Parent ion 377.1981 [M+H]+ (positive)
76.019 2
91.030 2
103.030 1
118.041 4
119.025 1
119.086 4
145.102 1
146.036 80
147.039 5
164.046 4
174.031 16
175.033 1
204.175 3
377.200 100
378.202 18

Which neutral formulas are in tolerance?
C22H24N4O2 (+2.4 ppm), C16H26F2N4O4 (-3.7 ppm), C13H30ClFN4O5 (+5.2 ppm), C17H32F4S2 (+7.1 ppm), C22H29FO2S (+9.6 ppm); 69 CHNOPSFCl formulas within 10 ppm
Formula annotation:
C22H24N4O2
Which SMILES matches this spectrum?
Cc1ccc(CC2CCN(C(=O)c3cc4c(=O)[nH]cnc4cn3)CC2)cc1C
Instrument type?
Bruker timsTOF Pro 2
CE:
20/40/60 eV combined
Collision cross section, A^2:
199.3
